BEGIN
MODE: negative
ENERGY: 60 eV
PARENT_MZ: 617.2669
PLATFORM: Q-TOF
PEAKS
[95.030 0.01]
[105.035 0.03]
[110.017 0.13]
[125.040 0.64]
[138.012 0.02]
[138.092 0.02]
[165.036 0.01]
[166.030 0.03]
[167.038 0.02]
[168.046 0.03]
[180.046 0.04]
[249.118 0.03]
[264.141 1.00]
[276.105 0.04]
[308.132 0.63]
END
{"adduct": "[2M-H]-", "formula": "C16H20FNO4", "smiles": "COc1ccc(C(=O)N2CCCCC2CCC(=O)O)cc1F"}
